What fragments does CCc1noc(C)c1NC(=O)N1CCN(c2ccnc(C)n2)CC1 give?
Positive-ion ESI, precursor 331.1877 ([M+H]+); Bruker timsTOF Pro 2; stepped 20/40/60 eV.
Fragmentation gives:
331.1887  100 C16H23N6O2+
179.1298  65 C9H15N4+
136.0875  32 C7H10N3+
205.1092  21 C10H13N4O+
123.0795  13
162.1033  9 C9H12N3+
109.0755  8 C6H9N2+
94.0530  8 C5H6N2+
